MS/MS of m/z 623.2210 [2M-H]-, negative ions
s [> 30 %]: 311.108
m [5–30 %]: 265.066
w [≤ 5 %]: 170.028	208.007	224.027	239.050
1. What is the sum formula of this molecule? C14H20N2O4S
2. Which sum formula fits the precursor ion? C28H39N4O8S2-
3. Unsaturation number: 6
4. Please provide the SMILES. CCOC1CC(NC(=O)c2cc(C)ccc2S(N)(=O)=O)C1
5. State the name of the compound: 5-methyl-N-[(1s,3s)-3-ethoxycyclobutyl]-2-sulfamoylbenzamide
6. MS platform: Bruker timsTOF Pro 2
7. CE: stepped 20/40/60 eV
8. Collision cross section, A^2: 243.7
